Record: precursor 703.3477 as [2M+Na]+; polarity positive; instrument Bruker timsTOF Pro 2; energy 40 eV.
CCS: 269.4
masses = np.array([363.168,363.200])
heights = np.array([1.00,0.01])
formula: C20H24N2O3
rdbe: 10
